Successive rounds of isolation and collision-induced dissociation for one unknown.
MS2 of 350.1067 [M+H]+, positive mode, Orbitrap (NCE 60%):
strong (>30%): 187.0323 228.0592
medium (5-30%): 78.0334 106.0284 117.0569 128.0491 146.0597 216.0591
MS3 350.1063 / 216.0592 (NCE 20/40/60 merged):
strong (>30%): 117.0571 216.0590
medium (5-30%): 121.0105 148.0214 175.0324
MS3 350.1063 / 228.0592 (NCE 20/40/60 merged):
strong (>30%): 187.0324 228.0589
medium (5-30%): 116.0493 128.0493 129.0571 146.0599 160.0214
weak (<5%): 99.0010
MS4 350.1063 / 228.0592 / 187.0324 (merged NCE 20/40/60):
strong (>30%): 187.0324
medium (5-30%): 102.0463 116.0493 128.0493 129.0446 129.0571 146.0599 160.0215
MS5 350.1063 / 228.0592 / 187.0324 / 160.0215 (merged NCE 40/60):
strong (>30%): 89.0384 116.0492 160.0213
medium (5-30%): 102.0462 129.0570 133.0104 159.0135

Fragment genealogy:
C18H16N5OS+, minus C7H6N2O gives C11H10N3S+
C18H16N5OS+, minus C6H6N2O gives C12H10N3S+, minus C2H3N gives C10H7N2S+, minus CHN gives C9H6NS+
Molecular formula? C18H15N5OS
Elucidated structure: Cc1nn2c(CNC(=O)c3cccnc3)c(-c3ccccc3)nc2s1
Assigned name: N-({2-METHYL-6-PHENYLIMIDAZO[2,1-B][1,3,4]THIADIAZOL-5-YL}METHYL)PYRIDINE-3-CARBOXAMIDE
